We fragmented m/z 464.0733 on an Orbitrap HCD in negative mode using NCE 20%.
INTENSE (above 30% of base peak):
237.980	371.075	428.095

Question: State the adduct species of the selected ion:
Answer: [M+Cl]-
Question: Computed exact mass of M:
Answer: 429.1042
Question: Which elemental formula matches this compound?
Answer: C18H19N7O2S2
Question: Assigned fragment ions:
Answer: 428.095 C18H18N7O2S2-; 371.075 C16H15N6OS2-
Question: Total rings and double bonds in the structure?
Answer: 13
Question: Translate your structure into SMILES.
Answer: CNC(=O)NC(=O)CSc1nnc(CSc2ccc(C)nn2)n1-c1ccccc1
